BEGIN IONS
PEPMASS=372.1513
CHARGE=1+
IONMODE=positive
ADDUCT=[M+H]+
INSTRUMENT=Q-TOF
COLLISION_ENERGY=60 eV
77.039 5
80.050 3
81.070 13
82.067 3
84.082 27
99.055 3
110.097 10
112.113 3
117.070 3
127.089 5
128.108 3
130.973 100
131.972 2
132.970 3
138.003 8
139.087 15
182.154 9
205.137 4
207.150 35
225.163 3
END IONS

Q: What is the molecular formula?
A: C17H26ClN3O2S
Q: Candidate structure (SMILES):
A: O=C(NCc1ccc(Cl)s1)NC1CCN(C2CCCCC2O)CC1
